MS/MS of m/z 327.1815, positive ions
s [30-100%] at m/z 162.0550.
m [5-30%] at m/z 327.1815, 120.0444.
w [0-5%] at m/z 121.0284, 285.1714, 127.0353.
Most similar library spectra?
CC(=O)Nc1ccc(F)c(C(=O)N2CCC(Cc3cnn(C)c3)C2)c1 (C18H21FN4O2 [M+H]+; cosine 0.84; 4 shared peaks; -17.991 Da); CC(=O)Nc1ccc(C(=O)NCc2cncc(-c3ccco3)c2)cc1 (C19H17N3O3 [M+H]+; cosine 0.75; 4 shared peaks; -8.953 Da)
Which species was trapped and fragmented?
[M+H]+
What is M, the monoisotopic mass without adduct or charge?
326.1743
Formulas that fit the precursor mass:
C18H22N4O2 (-0.2 ppm), C13H23ClN8 (+2.5 ppm), C15H23FN4O3 (-3.7 ppm); 17 CHNOPSFCl formulas within 5 ppm
Candidate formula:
C18H22N4O2
Proposed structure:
CC(=O)Nc1ccc(C(=O)N2CCCC(c3cnn(C)c3)C2)cc1
Instrument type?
Orbitrap ID-X
Energy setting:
NCE 30
